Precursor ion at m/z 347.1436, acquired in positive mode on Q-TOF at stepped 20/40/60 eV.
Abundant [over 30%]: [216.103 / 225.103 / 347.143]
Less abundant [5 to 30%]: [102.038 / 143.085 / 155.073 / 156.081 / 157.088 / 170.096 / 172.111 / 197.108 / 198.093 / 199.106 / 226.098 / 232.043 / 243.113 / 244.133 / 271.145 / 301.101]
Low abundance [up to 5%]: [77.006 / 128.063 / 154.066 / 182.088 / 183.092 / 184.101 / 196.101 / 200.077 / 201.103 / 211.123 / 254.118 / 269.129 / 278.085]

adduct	[M+H]+
neutral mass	346.1351
formula	C18H22N2O3S
fragments	225.103 C14H13N2O+, 216.103 C13H14NO2+, 170.096 C12H12N+
smiles	CCOC(=O)c1cnc2c(C)cc(C)cc2c1N1CCS(=O)CC1
name	ethyl 6,8-dimethyl-4-(1-oxo-1lambda4-thiomorpholin-4-yl)quinoline-3-carboxylate
